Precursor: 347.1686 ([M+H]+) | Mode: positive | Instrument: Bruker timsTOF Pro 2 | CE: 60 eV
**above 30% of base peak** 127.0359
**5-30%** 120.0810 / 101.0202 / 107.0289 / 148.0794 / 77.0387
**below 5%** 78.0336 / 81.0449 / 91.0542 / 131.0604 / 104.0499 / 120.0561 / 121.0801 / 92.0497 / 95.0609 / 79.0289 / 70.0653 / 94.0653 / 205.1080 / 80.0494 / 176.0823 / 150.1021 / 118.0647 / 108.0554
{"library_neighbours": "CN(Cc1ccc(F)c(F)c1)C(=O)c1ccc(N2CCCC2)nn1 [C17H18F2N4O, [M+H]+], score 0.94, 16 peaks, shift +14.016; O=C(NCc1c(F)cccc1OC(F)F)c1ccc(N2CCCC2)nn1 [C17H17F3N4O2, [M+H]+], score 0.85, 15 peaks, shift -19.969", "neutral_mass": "346.1605", "formula": "C18H20F2N4O", "fragments": "127.0359 C7H5F2+, 107.0289 C7H4F+, 77.0387 C6H5+", "diagnostic_ions": "91.0542 = benzyl/tropylium, 77.0387 = phenyl", "rdbe": "10", "smiles": "O=C(c1ccc(N2CCCC2)nn1)N(CC)Cc1ccc(F)c(F)c1"}
